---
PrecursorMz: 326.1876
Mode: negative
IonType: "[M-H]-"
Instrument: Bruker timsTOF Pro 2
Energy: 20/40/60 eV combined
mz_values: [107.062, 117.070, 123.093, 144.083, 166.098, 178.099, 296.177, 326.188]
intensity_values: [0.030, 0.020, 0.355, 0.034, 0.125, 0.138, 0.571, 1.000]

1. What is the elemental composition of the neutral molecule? C19H25N3O2
2. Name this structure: [1-(3-tert-butyl-1H-pyrazole-4-carbonyl)-3-phenylpyrrolidin-3-yl]methanol
3. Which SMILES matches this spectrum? CC(C)(C)c1n[nH]cc1C(=O)N1CCC(CO)(c2ccccc2)C1
